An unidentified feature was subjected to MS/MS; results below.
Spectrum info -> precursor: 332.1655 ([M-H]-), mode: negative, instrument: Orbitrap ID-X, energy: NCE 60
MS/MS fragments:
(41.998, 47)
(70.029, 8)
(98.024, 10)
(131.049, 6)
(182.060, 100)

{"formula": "C22H23NO2", "smiles": "CC(O)(CCc1ccccc1)CNC(=O)c1cccc2ccccc12"}
